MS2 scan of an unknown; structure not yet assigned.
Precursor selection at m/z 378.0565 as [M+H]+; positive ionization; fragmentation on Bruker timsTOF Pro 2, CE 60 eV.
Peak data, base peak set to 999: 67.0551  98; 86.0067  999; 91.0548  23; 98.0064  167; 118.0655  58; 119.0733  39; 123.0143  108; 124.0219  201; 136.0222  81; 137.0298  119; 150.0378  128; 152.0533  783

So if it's [M+H]+, the molecule itself is 378.0565 - 1.0073 = 377.0492 Da.
157 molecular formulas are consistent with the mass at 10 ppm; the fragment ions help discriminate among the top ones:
C11H7F4N7O4 -0.9 ppm, 100%
C16H9F6NO3 +1.5 ppm, 100%
C22H10F3NS +1.6 ppm, 100%
C14H14F3N3O2S2 +3.4 ppm, 100%
Spectrum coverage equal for C14H14F3N3O2S2 and C11H7F4N7O4. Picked C14H14F3N3O2S2, +3.4 ppm, RDBE 8.
Diagnostic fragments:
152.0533 C8H10NS+, loss of C6H5F3N2O2S
137.0298 C7H7NS+, loss of C7H8F3N2O2S
124.0219 C6H6NS+, loss of C8H9F3N2O2S
98.0064 C4H4NS+, loss of C10H11F3N2O2S
67.0551 C5H7+, loss of C9H8F3N3O2S2
Each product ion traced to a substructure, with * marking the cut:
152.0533 *C1(c2nccs2)CCCC1
67.0551 *C1(*)CCCC1
Confirmed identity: N-[1-(1,3-thiazol-2-yl)cyclopentyl]-6-(trifluoromethyl)pyridine-3-sulfonamide, C14H14F3N3O2S2, O=S(=O)(NC1(c2nccs2)CCCC1)c1ccc(C(F)(F)F)nc1
